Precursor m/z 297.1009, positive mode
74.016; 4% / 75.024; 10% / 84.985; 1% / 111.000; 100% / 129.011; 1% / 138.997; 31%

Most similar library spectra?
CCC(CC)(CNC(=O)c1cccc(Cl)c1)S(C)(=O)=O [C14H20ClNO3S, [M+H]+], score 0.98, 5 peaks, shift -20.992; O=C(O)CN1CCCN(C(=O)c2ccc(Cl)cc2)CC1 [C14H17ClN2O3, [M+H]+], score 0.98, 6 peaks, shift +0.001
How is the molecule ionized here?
[M+H]+
Suggest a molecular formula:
C14H17ClN2O3
Identify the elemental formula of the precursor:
C14H18ClN2O3+
Structural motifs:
carboxylic acid; amide; tertiary amine; benzene ring; aryl chloride
What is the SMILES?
O=C(O)CN1CCCN(C(=O)c2cccc(Cl)c2)CC1
Instrument:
Bruker timsTOF Pro 2
Collision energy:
60 eV
Collision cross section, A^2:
168.7
